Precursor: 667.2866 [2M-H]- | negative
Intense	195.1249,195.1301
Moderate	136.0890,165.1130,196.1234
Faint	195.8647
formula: C16H22N4O2S
smiles: CCCc1n[nH]c(C2CN(C(=O)CCc3ccsc3)CCO2)n1
instrument: Bruker timsTOF Pro 2
collision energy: 60 eV
ccs: 255.6
